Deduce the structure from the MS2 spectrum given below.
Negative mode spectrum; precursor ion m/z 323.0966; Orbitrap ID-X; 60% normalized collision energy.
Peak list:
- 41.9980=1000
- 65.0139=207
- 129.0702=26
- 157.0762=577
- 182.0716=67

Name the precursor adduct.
[M-H]-
Monoisotopic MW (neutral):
324.1045
Diagnostic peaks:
41.9980 = cyanate
What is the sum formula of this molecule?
C17H16N4OS
Compute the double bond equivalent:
12
What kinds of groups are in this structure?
amide; benzene ring; thiophene; pyrazole
Report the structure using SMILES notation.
Cc1ccc(-c2cc(C(=O)NN=Cc3sccc3C)[nH]n2)cc1
